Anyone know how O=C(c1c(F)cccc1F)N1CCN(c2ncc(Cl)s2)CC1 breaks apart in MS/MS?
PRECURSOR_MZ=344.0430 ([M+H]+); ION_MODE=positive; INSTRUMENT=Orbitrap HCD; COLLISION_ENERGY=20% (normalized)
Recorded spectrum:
Tall [30-100%]: [344.0424 [C14H13ClF2N3OS+], 141.0146 [C7H3F2O+]]
Medium [5-30%]: [184.0568 [C9H8F2NO+]]
